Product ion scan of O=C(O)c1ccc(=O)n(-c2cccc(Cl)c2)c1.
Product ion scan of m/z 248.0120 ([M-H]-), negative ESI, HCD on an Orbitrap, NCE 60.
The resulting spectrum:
+++ (above 30% of base peak): 140.0502 [C10H6N-]. ++ (5-30%): 114.0346,139.0423 [C10H5N-],168.0451 [C11H6NO-],176.0269 [C10H7ClN-]. + (below 5%): 41.0028,115.0424.
